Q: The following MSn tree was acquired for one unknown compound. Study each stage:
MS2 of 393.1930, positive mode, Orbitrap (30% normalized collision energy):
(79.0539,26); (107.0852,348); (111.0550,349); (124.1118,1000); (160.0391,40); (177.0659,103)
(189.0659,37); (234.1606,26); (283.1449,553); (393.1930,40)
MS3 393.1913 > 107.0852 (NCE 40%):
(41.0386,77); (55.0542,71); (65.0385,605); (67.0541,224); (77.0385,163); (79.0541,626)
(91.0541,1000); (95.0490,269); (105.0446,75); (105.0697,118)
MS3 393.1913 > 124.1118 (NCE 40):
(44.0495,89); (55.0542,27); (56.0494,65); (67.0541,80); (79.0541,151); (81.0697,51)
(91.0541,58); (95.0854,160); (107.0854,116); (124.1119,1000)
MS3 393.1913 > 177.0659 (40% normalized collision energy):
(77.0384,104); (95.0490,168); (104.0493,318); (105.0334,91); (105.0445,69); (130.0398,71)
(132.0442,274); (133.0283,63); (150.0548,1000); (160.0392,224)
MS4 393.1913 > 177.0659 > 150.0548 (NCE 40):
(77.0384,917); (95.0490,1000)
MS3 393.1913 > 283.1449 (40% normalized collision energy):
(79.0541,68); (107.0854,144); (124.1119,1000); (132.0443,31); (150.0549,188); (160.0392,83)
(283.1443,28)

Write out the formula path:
C22H25N4O3+ -(C14H14N4O3)-> C8H11+
C22H25N4O3+ -(C14H11N3O3)-> C8H14N+
C22H25N4O3+ -(C13H16N2O)-> C9H9N2O2+ -(CHN)-> C8H8NO2+
C22H25N4O3+ -(C5H6N2O)-> C17H19N2O2+
ADDUCT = [M+H]+
FORMULA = C22H24N4O3
SMILES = Cc1cnc(OCC23CCCC2CN(C(=O)Cc2noc4ccccc24)C3)nc1
